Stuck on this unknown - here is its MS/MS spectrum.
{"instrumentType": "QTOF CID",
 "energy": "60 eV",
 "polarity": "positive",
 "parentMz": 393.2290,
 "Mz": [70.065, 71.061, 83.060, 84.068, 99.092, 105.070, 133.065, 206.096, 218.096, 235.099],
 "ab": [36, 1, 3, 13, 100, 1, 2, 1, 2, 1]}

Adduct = [M+H]+
Formula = C23H28N4O2
Smiles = COc1ccc(C(CNC(=O)C2CNCCN2C)c2c[nH]c3ccccc23)cc1
